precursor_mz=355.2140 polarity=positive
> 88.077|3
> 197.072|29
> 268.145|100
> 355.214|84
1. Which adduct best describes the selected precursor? [M+H]+
2. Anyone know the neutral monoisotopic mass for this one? 354.2056
3. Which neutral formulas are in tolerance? C20H26N4O2 (+3.2 ppm), C17H30ClF3N2 (+5.0 ppm), C17H30N4O2S (-6.3 ppm), C15H26F4N4O (+6.9 ppm), C17H27F5N2 (-7.7 ppm); 37 CHNOPSFCl formulas within 10 ppm
4. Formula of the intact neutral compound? C20H26N4O2
5. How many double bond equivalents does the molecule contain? 10
6. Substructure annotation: amide; tertiary amine; benzene ring; morpholine; pyrimidine
7. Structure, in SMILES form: Cc1nc(-c2ccccc2)ncc1C(=O)NCC(C)(C)N1CCOCC1
8. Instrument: Bruker timsTOF Pro 2
9. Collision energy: 20 eV
